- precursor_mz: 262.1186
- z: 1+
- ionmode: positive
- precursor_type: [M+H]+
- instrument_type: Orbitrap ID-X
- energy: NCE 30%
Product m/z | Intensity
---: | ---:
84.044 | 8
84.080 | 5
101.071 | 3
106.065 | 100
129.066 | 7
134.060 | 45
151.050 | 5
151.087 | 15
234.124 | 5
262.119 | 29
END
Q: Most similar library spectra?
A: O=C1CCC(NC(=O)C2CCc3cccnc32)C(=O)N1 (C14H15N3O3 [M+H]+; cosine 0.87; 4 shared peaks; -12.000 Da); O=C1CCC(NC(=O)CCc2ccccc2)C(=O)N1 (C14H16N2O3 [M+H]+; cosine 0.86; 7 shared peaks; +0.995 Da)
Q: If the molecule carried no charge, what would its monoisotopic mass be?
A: 261.1113
Q: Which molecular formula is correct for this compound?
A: C13H15N3O3
Q: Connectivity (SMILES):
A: n1cccc(CCC(=O)NC2CCC(=O)NC2=O)c1
